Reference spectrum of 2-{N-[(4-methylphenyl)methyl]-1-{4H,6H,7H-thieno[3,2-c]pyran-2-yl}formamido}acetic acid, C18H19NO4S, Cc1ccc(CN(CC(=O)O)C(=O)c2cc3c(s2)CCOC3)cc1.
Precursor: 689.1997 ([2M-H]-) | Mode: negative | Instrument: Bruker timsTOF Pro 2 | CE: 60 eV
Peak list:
LARGE (> 30 %): 139.022 [C7H7OS-] 213.074
MEDIUM (5–30 %): 160.076 [C10H10NO-] 181.033 [C9H9O2S-] 270.096 [C16H16NOS-]
CCS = 257.0
